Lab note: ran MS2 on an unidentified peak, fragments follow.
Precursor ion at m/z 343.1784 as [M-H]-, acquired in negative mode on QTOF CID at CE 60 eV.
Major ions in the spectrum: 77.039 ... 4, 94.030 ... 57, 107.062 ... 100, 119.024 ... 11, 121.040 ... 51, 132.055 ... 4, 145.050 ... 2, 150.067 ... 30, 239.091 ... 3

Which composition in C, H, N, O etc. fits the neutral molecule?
C18H24N4O3
Canonical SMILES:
CC(C)Oc1ncccc1CNC(=O)c1n[nH]c2c1CC(C)OC2C
